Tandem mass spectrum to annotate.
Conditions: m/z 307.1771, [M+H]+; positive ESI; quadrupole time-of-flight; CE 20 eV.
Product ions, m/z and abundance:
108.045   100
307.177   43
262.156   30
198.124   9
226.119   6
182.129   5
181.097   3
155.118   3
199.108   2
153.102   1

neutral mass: 306.1692
precursor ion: C15H23N4O3+
fragments: 262.156 C14H20N3O2+, 226.119 C10H16N3O3+, 198.124 C9H16N3O2+, 182.129 C9H16N3O+, 181.097 C9H13N2O2+, 108.045 C6H6NO+
formula: C15H22N4O3
rdbe: 7
smiles: Cn1cccc1C(=O)N1CCN(C2(C(N)=O)CCOC2)CC1
name: 3-[4-(1-methyl-1H-pyrrole-2-carbonyl)piperazin-1-yl]oxolane-3-carboxamide
